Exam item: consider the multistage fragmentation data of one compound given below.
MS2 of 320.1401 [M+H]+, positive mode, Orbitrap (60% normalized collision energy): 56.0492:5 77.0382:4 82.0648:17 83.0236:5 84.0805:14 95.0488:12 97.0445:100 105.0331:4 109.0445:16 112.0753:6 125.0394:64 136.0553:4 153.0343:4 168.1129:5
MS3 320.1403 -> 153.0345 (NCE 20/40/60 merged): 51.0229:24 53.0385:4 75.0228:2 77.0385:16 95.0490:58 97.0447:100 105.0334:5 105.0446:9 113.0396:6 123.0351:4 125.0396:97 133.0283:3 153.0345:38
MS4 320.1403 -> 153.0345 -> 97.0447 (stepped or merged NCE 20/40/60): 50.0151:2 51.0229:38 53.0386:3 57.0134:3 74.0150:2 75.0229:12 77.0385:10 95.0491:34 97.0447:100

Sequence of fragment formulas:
C16H19FN3O3+ -(C8H13N3O)-> C8H6FO2+ -(C2O2)-> C6H6F+
formula	C16H18FN3O3
smiles	Cc1noc(C2CCN(C(C(=O)O)c3ccccc3F)CC2)n1
